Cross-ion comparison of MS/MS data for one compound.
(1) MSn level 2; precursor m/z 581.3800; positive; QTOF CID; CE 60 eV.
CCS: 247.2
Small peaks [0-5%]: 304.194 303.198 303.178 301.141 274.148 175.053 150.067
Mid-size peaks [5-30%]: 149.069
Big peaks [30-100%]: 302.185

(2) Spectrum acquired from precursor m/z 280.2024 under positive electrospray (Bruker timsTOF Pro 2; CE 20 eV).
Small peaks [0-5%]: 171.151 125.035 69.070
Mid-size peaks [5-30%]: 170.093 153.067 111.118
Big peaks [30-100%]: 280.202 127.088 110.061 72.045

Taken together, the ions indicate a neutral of 279.1954 from 581.3800 as [2M+Na]+, 279.1951 from 280.2024 as [M+H]+.
1. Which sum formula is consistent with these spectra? C15H25N3O2
2. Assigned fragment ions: from the [2M+Na]+ precursor, 302.185 C15H25N3NaO2+, 149.069 C6H10N2NaO+
3. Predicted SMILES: CCc1cc(CNC(=O)NC(C)C2CCCCC2)on1
4. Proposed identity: 1-(1-cyclohexylethyl)-3-[(3-ethyl-1,2-oxazol-5-yl)methyl]urea
